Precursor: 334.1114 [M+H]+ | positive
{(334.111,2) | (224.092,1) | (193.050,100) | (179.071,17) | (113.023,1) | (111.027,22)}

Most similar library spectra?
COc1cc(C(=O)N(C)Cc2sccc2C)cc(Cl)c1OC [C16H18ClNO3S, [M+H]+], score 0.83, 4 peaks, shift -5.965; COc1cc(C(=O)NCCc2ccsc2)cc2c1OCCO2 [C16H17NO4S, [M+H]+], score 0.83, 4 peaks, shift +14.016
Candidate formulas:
C17H19NO4S (+1.9 ppm), C20H16ClN3 (+2.5 ppm), C12H26Cl2NO3P (+4.2 ppm), C10H19F3N3O4P (-7.2 ppm), C15H18F3NO2S (+9.3 ppm); 69 CHNOPSFCl formulas within 10 ppm
Top-ranked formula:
C17H19NO4S
Substructure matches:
amide, methoxy, benzene ring, thiophene
What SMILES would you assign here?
COc1cc(C(=O)N(C)Cc2sccc2C)cc2c1OCCO2
MS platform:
Bruker timsTOF Pro 2
Which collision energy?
20 eV
CCS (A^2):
177.9
